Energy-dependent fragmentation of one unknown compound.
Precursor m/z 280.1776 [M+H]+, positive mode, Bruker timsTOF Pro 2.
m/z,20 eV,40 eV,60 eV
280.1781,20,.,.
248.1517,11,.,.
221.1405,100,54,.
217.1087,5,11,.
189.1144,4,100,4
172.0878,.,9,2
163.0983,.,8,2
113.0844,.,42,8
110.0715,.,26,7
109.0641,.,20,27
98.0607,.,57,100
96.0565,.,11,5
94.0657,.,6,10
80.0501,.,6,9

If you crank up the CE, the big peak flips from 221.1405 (C11H17N4O+) to 98.0607 (C5H8NO+).
Fragments: 248.1517 C12H18N5O+, 221.1405 C11H17N4O+, 217.1087 C11H13N4O+, 189.1144 C10H13N4+, 110.0715 C5H8N3+, 109.0641 C7H9O+, 98.0607 C5H8NO+, 96.0565 C4H6N3+
Formula: C13H21N5O2
Smiles: Nc1ccnc(CN2CCCC2(COC)C(=O)NC)n1
Name: 1-[(4-aminopyrimidin-2-yl)methyl]-2-(methoxymethyl)-N-methylpyrrolidine-2-carboxamide
